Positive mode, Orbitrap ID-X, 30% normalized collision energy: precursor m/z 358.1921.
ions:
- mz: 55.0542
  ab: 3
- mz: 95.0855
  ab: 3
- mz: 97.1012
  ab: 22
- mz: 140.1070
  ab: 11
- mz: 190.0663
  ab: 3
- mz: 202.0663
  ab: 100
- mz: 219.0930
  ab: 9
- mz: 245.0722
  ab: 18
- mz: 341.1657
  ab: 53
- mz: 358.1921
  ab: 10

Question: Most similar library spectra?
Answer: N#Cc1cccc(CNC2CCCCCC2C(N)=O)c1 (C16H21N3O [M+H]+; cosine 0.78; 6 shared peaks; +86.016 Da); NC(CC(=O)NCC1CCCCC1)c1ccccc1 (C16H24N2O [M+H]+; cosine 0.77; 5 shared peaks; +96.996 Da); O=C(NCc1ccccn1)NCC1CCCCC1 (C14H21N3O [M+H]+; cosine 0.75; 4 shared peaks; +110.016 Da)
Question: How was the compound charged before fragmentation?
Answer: [M+H]+
Question: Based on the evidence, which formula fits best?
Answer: C20H24FN3O2
Question: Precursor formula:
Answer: C20H25FN3O2+
Question: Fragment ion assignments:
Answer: 341.1657 C20H22FN2O2+; 245.0722 C13H10FN2O2+; 219.0930 C12H12FN2O+; 202.0663 C12H9FNO+; 190.0663 C11H9FNO+; 140.1070 C8H14NO+; 97.1012 C7H13+; 55.0542 C4H7+
Question: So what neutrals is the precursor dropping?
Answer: H3N (ammonia) to 341.1657
Question: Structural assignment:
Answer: CC1(N)CCCCC1C(=O)NCc1ccc(Oc2cccnc2)c(F)c1
